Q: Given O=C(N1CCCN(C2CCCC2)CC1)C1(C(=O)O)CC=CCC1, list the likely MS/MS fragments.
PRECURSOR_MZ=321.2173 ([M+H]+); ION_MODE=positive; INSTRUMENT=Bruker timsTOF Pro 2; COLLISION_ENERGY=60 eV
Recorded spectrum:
strong (>30%): 169.1704 [C10H21N2+] 101.1076 [C5H13N2+] 79.0544 [C6H7+] 77.0388 [C6H5+]
medium (5-30%): 167.1545 [C10H19N2+] 141.1393 [C8H17N2+] 126.1277 [C8H16N+] 124.1122 [C8H14N+] 99.0919 [C5H11N2+] 98.0964 [C6H12N+] 97.0645 [C6H9O+] 91.0546 [C7H7+] 85.0760 84.0810 [C5H10N+] 81.0700 [C6H9+] 73.0766 69.0701 [C5H9+]
Ion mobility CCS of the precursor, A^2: 172.6
